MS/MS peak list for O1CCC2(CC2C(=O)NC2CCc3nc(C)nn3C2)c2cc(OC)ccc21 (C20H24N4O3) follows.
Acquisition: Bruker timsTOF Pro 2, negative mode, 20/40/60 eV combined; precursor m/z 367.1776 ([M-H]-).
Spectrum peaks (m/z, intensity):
156.058, 0.03
159.046, 0.19 [C10H7O2-]
173.061, 0.13 [C11H9O2-]
174.069, 1.00 [C9H8N3O-]
189.092, 0.22 [C12H13O2-]
352.155, 0.65 [C19H20N4O3-]
367.178, 0.72 [C20H23N4O3-]
Ion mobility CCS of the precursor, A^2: 196.8
